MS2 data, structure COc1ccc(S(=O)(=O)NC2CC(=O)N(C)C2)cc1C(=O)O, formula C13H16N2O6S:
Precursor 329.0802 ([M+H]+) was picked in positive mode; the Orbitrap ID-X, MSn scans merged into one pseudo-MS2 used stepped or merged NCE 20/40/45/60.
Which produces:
329.080 (1.00) C13H17N2O6S+
69.045 (0.56) C3H5N2+
135.044 (0.35) C8H7O2+
151.039 (0.33) C8H7O3+
199.006 (0.32) C8H7O4S+
95.049 (0.25) C6H7O+
96.044 (0.21) C5H6NO+
92.026 (0.17) C6H4O+
136.016 (0.15) C7H4O3+
111.055 (0.12) C5H7N2O+
214.017 (0.11) C8H8NO4S+
120.021 (0.11) C7H4O2+
134.036 (0.10) C8H6O2+
52.031 (0.10) C4H4+
70.053 (0.10) C3H6N2+
53.039 (0.10) C4H5+
98.060 (0.09) C5H8NO+
163.050 (0.08)
64.031 (0.08)
84.044 (0.07) C4H6NO+
